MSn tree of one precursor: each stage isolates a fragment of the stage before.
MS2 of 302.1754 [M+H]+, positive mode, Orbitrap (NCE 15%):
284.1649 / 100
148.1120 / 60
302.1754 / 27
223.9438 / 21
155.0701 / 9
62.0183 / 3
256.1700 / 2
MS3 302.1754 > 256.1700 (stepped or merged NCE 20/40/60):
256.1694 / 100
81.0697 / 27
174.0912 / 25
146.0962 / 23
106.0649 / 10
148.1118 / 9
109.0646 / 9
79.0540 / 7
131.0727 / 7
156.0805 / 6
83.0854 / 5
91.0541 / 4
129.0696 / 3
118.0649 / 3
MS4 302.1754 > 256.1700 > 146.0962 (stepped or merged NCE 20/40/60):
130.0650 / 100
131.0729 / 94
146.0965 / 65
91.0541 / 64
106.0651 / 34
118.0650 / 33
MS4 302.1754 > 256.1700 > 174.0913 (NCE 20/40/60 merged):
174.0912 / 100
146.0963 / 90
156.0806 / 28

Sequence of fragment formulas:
C18H24NO3+ -(CH2O2)-> C17H22NO+ -(C7H10O)-> C10H12N+
C18H24NO3+ -(CH2O2)-> C17H22NO+ -(C6H10)-> C11H12NO+
{"formula": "C18H23NO3", "smiles": "O=C(O)C1CCCCC1C(=O)Nc1cccc2c1CCCC2"}
